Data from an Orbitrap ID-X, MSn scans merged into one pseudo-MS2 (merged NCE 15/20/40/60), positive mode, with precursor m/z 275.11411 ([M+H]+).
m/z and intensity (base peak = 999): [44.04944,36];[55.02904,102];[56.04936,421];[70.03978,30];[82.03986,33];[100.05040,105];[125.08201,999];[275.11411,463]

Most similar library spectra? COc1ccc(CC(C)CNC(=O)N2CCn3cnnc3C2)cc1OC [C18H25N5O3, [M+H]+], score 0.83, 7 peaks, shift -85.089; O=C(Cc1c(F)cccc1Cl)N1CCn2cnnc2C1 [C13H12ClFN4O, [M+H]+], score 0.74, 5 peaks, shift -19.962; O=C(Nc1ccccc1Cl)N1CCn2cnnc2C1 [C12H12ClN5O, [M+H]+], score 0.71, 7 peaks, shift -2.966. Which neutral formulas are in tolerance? C13H14N4O3 (+0.9 ppm), C6H20ClN6O2P (-2.0 ppm), C10H21ClF2N2S (-5.0 ppm); 13 CHNOPSFCl formulas within 5 ppm. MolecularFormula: C13H14N4O3. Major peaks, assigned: 125.08201 C5H9N4+; 56.04936 C3H6N+; 44.04944 C2H6N+. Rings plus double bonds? 9. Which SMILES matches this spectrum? COc1ccc(O)c(C(=O)N2CCn3cnnc3C2)c1.
